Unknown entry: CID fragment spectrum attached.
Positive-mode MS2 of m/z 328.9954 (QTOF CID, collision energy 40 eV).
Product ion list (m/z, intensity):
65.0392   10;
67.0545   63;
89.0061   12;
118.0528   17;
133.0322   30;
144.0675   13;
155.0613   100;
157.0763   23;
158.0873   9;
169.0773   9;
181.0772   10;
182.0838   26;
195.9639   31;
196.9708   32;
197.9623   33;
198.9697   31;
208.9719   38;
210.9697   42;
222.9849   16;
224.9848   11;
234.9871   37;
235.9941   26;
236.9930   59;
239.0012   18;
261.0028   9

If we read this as [M+H]+, the neutral should be 328.9954 - 1.0073 = 327.9881 Da.
Allowing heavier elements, C12H13BrN2O2S fits at 0.0 ppm (RDBE 7).
Identify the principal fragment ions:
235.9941 C10H9BrN2+, loss of C2H5O2S
234.9871 C10H8BrN2+, loss of C2H6O2S
208.9719 C8H6BrN2+, loss of C4H8O2S
196.9708 C7H6BrN2+, loss of C5H8O2S
195.9639 C7H5BrN2+, loss of C5H9O2S
182.0838 C12H10N2+, loss of BrH4O2S
155.0613 C10H7N2+, loss of C2H7BrO2S
133.0322 C5H9O2S+, loss of C7H5BrN2
67.0545 C5H7+, loss of C7H7BrN2O2S
Record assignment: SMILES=N#Cc1cc(Br)ccc1NCC1CCCS1(=O)=O; formula=C12H13BrN2O2S
